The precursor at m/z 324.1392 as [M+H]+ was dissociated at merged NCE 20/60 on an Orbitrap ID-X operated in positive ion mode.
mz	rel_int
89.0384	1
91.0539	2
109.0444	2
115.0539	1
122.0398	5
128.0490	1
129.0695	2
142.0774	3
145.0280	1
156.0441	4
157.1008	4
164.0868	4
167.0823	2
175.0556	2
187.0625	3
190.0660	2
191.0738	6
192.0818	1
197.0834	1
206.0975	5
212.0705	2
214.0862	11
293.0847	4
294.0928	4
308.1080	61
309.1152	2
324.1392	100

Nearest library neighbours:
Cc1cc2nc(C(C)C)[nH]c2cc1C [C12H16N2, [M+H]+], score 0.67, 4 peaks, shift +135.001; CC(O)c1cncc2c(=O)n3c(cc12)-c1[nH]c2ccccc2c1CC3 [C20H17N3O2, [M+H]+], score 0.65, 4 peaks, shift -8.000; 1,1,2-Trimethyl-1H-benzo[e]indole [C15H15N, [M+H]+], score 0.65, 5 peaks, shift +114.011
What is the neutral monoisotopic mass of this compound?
323.1322
Formula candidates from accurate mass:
C20H18FNO2 (-0.7 ppm), C14H26ClNO3S (-0.8 ppm), C11H20F2N5O2P (-1.1 ppm), C12H20ClF2N5O (-1.6 ppm), C17H19F2NO3 (-4.3 ppm); 21 CHNOPSFCl formulas within 5 ppm
Assigned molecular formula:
C20H18FNO2
Class-specific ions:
109.0444 = fluorobenzyl
Tentative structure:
O=c1c(-c2ccccc2)c(O)cc(C(C)C)n1-c1ccc(F)cc1
